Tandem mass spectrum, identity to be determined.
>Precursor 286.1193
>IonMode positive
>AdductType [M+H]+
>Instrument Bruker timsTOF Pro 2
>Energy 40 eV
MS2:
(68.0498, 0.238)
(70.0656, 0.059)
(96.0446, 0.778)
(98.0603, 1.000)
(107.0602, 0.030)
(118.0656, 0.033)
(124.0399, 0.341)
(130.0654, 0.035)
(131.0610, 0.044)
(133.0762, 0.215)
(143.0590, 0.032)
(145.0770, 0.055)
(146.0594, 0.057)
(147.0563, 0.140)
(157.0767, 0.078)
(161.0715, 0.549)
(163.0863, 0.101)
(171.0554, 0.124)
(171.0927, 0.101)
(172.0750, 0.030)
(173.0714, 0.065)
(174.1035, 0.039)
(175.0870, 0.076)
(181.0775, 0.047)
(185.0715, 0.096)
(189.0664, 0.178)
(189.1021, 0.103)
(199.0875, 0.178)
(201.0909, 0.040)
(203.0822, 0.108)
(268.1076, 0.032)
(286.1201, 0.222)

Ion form [M+H]+; neutral M computed as 286.1193 - 1.0073 = 285.1120.
Even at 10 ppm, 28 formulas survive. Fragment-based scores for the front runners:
C15H15N3O3 +2.4 ppm, 100%
C13H20NO4P -3.4 ppm, 92%
C9H16N7O2P +6.0 ppm, 99%
C8H12FN9O2 +7.8 ppm, 100%
Equal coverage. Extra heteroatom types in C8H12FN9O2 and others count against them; C15H15N3O3 stands (+2.4 ppm, RDBE 10).
MS2 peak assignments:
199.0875 C12H11N2O+, loss of C3H5NO2
161.0715 C9H9N2O+, loss of C6H7NO2
133.0762 C8H9N2+, loss of C7H7NO3
124.0399 C6H6NO2+, loss of C9H10N2O
98.0603 C5H8NO+, loss of C10H8N2O2
96.0446 C5H6NO+, loss of C10H10N2O2
68.0498 C4H6N+, loss of C11H10N2O3
Substructure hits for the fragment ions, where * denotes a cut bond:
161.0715 *Nc1ccc2c(c1)CCC(=O)N2
124.0399 *C(=O)c1oc(C)nc1C
98.0603 *c1oc(C)nc1C
96.0446 *c1oc(C)nc1C
With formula C15H15N3O3, the structure that explains the spectrum is Cc1nc(C)c(C(=O)Nc2ccc3c(c2)CCC(=O)N3)o1.
